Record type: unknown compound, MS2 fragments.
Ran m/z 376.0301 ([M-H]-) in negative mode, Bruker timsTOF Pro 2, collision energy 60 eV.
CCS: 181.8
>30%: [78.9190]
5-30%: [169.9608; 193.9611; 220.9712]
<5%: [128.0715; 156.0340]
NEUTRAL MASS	377.0375
PRECURSOR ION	C16H15BrN3O3-
FORMULA	C16H16BrN3O3
NAME	1-[1-(4-bromophenyl)-1H-pyrazole-4-carbonyl]piperidine-3-carboxylic acid
SMILES	O=C(O)C1CCCN(C(=O)c2cnn(-c3ccc(Br)cc3)c2)C1
